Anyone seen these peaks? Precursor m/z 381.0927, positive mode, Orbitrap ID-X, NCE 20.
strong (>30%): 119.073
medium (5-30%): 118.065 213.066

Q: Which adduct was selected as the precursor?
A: [M+H]+
Q: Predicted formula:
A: C17H20N2O4S2
Q: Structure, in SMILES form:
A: Cc1ccc(S(=O)(=O)N2CCc3ccccc32)c(C)c1NS(C)(=O)=O
